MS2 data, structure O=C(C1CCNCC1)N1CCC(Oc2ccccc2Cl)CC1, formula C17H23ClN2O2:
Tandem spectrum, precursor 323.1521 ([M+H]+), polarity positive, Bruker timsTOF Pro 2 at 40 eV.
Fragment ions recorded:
68.0511,3
77.0394,4
84.0817,83
93.0594,3
94.0658,14
112.0765,100
212.0844,30
Ion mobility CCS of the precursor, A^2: 180.2
